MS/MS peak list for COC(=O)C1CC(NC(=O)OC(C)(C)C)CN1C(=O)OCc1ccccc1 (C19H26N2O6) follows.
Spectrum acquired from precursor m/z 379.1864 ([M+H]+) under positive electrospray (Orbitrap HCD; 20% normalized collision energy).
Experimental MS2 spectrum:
91.0540 (83, C7H7+), 126.0547 (2, C6H8NO2+), 143.0814 (5, C6H11N2O2+), 187.0714 (2, C7H11N2O4+), 235.1442 (12, C13H19N2O2+), 279.1341 (100, C14H19N2O4+)
